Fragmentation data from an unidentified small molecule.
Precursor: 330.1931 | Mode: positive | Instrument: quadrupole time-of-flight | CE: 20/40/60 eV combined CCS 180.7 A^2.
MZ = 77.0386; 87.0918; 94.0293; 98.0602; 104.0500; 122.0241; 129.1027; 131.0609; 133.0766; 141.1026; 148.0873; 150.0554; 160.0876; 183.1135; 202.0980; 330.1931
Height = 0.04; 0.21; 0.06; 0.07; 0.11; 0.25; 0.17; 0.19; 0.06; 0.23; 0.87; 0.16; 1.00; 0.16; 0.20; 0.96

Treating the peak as [M+H]+ leaves a neutral of 330.1931 - 1.0073 = 329.1858 Da.
For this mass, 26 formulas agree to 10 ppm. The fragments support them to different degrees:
C14H24FN5O3 -1.5 ppm, 63%
C17H23N5O2 +2.0 ppm, 100%
C12H21F2N9 -9.0 ppm, 66%
C15H22F3N5 +9.4 ppm, 66%
Fragment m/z 122.0241 (C6H4NO2+) is derivable from C17H23N5O2 only; C12H21F2N9 lacks the atoms for it.
Assigned: C17H23N5O2; ppm error +2.0; rings + double bonds 9.
With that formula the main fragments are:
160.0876 C9H10N3+, loss of C8H14N2O2
148.0873 C8H10N3+, loss of C9H14N2O2
141.1026 C7H13N2O+, loss of C10H11N3O
122.0241 C6H4NO2+, loss of C11H20N4
87.0918 C4H11N2+, loss of C13H13N3O2
Suggested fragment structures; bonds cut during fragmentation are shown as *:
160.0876 *CNc1nc(C)cc(C)c1C#N
148.0873 *Nc1nc(C)cc(C)c1C#N
141.1026 *CCC(=O)N1CCN(*)CC1
87.0918 *N1CCN(*)CC1
Solution: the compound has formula C17H23N5O2 and SMILES CC(=O)N1CCN(C(=O)CCNc2nc(C)cc(C)c2C#N)CC1.
